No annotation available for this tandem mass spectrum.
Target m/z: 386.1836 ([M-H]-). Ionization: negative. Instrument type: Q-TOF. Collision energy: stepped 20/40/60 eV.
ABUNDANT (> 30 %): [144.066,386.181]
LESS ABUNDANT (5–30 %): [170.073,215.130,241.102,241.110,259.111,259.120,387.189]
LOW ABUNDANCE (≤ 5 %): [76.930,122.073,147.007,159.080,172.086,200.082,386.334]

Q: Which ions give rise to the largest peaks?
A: 241.110 C13H13N4O-, 215.130 C12H15N4-, 144.066 C6H10NO3-
Q: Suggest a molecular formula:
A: C19H25N5O4
Q: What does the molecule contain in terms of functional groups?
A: carboxylic acid; amide; morpholine; pyrazole; pyrimidine
Q: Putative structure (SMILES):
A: Cc1cc(C)nc(-n2nc(C)c(CC(=O)N3CCOC(CC(=O)O)C3)c2C)n1
